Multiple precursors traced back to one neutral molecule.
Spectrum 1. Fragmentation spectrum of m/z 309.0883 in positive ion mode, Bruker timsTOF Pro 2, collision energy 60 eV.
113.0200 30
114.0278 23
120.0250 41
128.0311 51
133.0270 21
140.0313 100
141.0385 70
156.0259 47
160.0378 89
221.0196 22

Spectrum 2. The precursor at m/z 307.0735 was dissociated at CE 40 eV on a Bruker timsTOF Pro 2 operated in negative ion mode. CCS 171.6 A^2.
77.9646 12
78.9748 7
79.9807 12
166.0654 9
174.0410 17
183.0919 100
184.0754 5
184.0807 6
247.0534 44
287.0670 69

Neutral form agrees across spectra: 308.0810 from 309.0883 as [M+H]+; 308.0808 from 307.0735 as [M-H]-.
FORMULA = C12H15F3N2O2S
FRAGMENTS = from the [M-H]- precursor, 287.0670 C12H13F2N2O2S-, 247.0534 C10H10F3N2S-, 79.9807 H2NO2S-, 77.9646 NO2S-
SMILES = NS(=O)(=O)c1ccc(NC2CCCC2)c(C(F)(F)F)c1
